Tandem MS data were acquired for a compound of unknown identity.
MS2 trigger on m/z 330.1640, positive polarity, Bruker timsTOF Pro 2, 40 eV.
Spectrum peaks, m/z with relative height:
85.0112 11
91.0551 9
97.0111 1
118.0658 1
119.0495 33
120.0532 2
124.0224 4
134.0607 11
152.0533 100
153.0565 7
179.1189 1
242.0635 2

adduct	[M+H]+
diagnostic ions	91.0551 = benzyl/tropylium
formula	C18H23N3OS
groups	amide, tertiary amine, benzene ring, thiazole
smiles	CC(NC(=O)c1cccc(CN(C)C)c1)c1csc(C2CC2)n1
